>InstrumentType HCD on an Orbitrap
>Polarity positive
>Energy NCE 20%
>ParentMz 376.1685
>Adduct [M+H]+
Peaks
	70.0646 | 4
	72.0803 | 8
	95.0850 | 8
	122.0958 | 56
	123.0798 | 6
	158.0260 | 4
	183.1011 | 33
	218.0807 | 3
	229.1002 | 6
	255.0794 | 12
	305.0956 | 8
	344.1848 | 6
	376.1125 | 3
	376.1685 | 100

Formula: C19H25N3O3S
Smiles: Cc1cccc(NC(=O)c2[nH]c(C)c(S(=O)(=O)N3CCCC3)c2C)c1C
Name: N-(2,3-DIMETHYLPHENYL)-3,5-DIMETHYL-4-(PYRROLIDINE-1-SULFONYL)-1H-PYRROLE-2-CARBOXAMIDE
